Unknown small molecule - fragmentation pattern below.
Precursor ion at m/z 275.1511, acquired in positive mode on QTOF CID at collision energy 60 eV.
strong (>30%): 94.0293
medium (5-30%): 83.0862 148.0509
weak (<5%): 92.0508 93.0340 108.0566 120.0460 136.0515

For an [M+H]+ ion, the uncharged species has mass 275.1511 - 1.0073 = 274.1438 Da.
A 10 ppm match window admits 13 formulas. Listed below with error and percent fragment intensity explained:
C12H23N2O3P -2.9 ppm, 98%
C14H18N4O2 +3.1 ppm, 100%
C9H19ClN8 +6.2 ppm, 100%
Fragments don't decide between C14H18N4O2 and C9H19ClN8 here. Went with C14H18N4O2 (+3.1 ppm, RDBE 8).
Fragment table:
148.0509 C7H6N3O+, loss of C7H13NO
136.0515 C6H6N3O+, loss of C8H13NO
83.0862 C6H11+, loss of C8H8N4O2
Answer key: N-{[3-(furan-2-yl)-1H-1,2,4-triazol-5-yl]methyl}cyclohexanecarboxamide (C14H18N4O2); SMILES C(NC(=O)C1CCCCC1)c1nc(-c2ccco2)n[nH]1
